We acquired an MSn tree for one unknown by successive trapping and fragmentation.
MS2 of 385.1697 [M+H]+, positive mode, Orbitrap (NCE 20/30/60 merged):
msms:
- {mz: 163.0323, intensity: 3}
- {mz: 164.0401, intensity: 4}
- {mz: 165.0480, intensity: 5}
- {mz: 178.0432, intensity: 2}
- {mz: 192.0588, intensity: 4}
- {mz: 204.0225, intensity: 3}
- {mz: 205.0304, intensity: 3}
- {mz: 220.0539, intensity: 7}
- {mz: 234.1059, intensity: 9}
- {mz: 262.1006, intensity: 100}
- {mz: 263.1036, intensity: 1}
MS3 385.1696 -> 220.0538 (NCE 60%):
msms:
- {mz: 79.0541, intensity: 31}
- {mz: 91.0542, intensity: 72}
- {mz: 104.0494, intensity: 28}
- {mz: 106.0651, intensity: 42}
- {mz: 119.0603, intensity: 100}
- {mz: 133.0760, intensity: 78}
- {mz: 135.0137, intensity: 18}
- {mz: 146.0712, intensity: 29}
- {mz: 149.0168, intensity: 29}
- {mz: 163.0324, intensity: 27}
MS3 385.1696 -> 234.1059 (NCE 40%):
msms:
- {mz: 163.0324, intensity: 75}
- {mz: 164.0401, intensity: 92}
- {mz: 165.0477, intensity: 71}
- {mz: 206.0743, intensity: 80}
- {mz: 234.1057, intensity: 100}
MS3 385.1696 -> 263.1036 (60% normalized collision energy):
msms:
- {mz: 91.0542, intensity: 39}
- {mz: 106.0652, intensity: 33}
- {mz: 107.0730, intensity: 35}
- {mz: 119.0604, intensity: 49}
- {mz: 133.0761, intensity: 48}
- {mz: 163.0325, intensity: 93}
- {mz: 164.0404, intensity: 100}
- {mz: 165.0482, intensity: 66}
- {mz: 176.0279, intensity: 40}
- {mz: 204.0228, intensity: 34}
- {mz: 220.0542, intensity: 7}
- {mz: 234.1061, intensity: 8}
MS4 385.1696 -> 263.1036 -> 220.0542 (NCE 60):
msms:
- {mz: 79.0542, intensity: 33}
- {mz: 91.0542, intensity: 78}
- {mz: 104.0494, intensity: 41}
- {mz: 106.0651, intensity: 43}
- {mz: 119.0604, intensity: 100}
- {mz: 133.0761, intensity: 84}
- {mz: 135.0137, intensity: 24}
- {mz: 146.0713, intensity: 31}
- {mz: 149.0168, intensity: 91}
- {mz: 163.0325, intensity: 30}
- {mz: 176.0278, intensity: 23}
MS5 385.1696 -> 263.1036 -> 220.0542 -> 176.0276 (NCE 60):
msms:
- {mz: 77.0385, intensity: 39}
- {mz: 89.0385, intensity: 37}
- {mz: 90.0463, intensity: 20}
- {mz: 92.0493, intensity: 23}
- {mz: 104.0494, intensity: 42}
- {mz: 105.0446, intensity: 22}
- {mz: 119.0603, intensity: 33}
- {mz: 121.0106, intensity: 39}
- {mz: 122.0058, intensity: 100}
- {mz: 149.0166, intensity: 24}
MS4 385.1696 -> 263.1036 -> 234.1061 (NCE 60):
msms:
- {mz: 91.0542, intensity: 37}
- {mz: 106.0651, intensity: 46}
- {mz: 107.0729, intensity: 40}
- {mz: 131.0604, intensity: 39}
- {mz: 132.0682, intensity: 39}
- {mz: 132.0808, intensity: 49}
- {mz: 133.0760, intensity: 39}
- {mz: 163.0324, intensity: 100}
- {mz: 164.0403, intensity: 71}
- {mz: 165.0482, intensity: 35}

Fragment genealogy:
C20H25N4O2S+ -(C10H15NO)-> C10H10N3OS+
C20H25N4O2S+ -(C8H9NO2)-> C12H16N3S+
- what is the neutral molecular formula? C20H24N4O2S
- Annotated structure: COc1ccccc1NC(=O)CSc1nnc2c(n1)C1(C)CCC2C1(C)C
